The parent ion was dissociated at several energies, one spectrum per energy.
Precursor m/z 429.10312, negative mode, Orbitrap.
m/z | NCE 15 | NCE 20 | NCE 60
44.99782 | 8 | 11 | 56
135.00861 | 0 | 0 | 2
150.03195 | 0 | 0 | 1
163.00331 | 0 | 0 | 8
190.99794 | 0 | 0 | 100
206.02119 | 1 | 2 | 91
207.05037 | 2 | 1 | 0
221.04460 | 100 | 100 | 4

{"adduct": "[M+HCOO]-", "fragments": "221.04460 C11H9O5-; 206.02119 C10H6O5-; 44.99782 CHO2-", "formula": "C17H20O10", "smiles": "COc1cc2ccc(=O)oc2c(OC)c1OC1OC(CO)C(O)C(O)C1O", "name": "Calycanthoside", "reported_from": "Eleutherococcus senticosus, Salsola laricifolia, Artemisia minor"}
